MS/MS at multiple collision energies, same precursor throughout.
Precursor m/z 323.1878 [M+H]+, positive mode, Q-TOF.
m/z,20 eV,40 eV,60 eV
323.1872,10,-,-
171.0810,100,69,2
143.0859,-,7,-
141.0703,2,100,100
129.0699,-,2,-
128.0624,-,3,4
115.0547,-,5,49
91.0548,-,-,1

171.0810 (C12H11O+) dominates at low energy and 141.0703 (C11H9+) at high energy.
{"fragments": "171.0810 C12H11O+; 141.0703 C11H9+; 115.0547 C9H7+", "formula": "C19H22N4O", "smiles": "COc1ccc2ccccc2c1CN1CCCC(c2nnc[nH]2)C1"}
